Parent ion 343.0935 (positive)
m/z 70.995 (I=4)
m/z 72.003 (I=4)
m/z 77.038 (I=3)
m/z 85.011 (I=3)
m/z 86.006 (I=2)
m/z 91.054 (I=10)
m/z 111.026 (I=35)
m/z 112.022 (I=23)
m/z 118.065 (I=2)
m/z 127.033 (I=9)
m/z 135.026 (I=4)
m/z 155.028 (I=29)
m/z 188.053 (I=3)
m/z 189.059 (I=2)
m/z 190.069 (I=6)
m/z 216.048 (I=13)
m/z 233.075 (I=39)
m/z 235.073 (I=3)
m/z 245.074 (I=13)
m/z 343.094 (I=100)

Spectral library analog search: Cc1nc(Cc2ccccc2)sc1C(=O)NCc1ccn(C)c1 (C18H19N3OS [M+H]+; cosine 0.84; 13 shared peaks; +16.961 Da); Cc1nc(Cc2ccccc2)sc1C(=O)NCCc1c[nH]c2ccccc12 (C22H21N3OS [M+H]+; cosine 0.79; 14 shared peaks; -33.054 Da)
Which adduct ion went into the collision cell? [M+H]+
Formulas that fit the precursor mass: C18H18N2OS2 (+0.5 ppm), C20H19ClOS (+5.0 ppm), C14H16ClFN4O3 (-9.6 ppm); 102 CHNOPSFCl formulas within 10 ppm
Determine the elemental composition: C18H18N2OS2
Name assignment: 2-benzyl-4-methyl-N-[(3-methylthiophen-2-yl)methyl]-1,3-thiazole-5-carboxamide
Proposed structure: Cc1ccsc1CNC(=O)c1sc(Cc2ccccc2)nc1C
Instrument: Bruker timsTOF Pro 2
Which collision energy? 20/40/60 eV combined
Collision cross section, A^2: 187.4
